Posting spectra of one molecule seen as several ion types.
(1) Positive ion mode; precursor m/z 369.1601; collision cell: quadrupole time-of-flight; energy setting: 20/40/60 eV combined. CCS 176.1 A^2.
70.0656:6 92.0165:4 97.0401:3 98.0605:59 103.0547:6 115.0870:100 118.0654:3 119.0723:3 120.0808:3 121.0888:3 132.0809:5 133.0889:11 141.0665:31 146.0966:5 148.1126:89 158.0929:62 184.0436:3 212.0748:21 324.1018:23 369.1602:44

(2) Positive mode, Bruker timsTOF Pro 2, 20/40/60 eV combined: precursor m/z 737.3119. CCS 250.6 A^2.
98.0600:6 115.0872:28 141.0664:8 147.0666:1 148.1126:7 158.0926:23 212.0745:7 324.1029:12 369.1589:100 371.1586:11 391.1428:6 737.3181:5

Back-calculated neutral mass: 368.1528 from 369.1601 as [M+H]+, 368.1523 from 737.3119 as [2M+H]+.
{"formula": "C16H24N4O4S", "fragments": "from the [2M+H]+ precursor, 369.1589 C16H25N4O4S+; 158.0926 C6H12N3O2+; 141.0664 C6H9N2O2+; 115.0872 C5H11N2O+; 98.0600 C5H8NO+", "smiles": "CC(NC(=O)NCC1CCC(=O)N1)c1ccc(S(=O)(=O)N(C)C)cc1", "name": "1-{1-[4-(dimethylsulfamoyl)phenyl]ethyl}-3-{[(2S)-5-oxopyrrolidin-2-yl]methyl}urea"}
